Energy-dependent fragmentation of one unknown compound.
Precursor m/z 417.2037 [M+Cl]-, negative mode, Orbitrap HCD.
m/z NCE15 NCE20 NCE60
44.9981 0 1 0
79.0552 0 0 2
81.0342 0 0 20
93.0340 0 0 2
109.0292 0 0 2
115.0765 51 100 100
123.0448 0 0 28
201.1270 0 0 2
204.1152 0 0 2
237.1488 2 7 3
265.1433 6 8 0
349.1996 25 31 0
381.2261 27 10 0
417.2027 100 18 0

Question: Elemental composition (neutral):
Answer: C21H34O6
Question: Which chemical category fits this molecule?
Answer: Naphthofurans
Question: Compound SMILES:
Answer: CCCCCC(=O)OC1C=C2COC(O)C2(O)C2(C)C(O)CCC(C)(C)C12
